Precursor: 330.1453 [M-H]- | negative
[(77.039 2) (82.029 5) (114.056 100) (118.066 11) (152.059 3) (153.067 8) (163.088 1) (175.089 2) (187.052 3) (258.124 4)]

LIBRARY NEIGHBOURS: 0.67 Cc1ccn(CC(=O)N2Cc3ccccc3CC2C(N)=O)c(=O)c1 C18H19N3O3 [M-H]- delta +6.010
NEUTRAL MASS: 331.1532
FORMULA: C17H21N3O4
NAME: 1-[2-(2-oxo-4-phenyl-1,3-diazinan-1-yl)acetyl]pyrrolidine-2-carboxylic acid
SMILES: O=C(O)C1CCCN1C(=O)CN1CCC(c2ccccc2)NC1=O
INSTRUMENT: Bruker timsTOF Pro 2
COLLISION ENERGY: 40 eV
CCS: 179.4
